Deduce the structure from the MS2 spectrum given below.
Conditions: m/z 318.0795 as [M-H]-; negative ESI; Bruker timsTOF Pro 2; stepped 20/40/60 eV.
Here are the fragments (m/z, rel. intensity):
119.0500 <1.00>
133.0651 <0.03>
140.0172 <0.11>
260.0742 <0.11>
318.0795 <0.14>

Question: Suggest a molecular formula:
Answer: C16H17NO4S
Question: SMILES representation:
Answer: CC(NC(=O)Cc1ccsc1)c1ccc(OCC(=O)O)cc1
Question: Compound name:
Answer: 2-(4-{1-[2-(thiophen-3-yl)acetamido]ethyl}phenoxy)acetic acid
